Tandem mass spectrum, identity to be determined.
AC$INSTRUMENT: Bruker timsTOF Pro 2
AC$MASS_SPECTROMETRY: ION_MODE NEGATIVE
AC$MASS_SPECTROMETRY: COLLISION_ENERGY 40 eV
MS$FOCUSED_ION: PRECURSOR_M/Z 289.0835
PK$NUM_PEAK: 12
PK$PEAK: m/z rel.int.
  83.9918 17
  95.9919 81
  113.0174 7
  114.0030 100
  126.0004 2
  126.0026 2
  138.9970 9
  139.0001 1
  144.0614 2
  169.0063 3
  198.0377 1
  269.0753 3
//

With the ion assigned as [M-H]-, the free molecule has mass 289.0835 + 1.0073 = 290.0908.
formula_candidates=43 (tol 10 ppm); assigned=C12H16F2N2O2S; error=+2.5 ppm; rdbe=5
Here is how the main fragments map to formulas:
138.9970 C5H3N2OS-, loss of C7H12F2O
113.0174 C4H5N2S-, loss of C8H10F2O2
95.9919 C4H2NS-, loss of C8H13F2NO2
83.9918 C3H2NS-, loss of C9H13F2NO2
Here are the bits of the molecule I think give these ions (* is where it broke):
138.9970 *C(=O)NCc1nc(*)cs1
113.0174 *NCc1nc(*)cs1
83.9918 *c1csc(*)n1
These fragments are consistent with 4,4-difluoro-N-{[4-(hydroxymethyl)-1,3-thiazol-2-yl]methyl}cyclohexane-1-carboxamide, C12H16F2N2O2S (O=C(NCc1nc(CO)cs1)C1CCC(F)(F)CC1).
